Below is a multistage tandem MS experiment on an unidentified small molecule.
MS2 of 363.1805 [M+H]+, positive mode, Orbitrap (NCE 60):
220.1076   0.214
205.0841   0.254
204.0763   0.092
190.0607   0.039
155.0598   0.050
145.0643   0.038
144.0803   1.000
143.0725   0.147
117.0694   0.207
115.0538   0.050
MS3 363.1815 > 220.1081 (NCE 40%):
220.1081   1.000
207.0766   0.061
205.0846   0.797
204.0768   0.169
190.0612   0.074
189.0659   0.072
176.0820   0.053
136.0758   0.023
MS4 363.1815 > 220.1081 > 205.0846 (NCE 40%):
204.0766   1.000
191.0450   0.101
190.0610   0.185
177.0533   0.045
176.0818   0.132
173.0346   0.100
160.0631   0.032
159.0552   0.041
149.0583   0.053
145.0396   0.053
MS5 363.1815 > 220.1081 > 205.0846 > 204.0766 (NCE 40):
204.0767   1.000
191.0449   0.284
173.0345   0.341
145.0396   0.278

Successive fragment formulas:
C21H23N4O2+ -(C10H9N)-> C11H14N3O2+ -(CH3)-> C10H11N3O2+ -(H)-> C10H10N3O2+
Question: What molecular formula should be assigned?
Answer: C21H22N4O2
Question: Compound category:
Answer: Indoles
Question: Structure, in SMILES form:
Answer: Cc1noc2nc(C(C)C)cc(C(=O)NCCc3c[nH]c4ccccc34)c12
